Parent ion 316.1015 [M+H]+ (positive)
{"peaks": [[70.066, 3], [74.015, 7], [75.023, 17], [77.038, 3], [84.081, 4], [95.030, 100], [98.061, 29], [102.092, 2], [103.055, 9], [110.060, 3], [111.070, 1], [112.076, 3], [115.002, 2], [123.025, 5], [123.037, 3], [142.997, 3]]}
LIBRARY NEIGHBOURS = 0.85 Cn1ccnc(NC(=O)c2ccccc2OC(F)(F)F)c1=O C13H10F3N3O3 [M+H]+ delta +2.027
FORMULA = C14H18FNO4S
PRECURSOR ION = C14H19FNO4S+
SMILES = CC(C(=O)N(C)C1CC(O)C1)S(=O)(=O)c1ccc(F)cc1
INSTRUMENT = Bruker timsTOF Pro 2
COLLISION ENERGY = 60 eV
CCS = 167.0
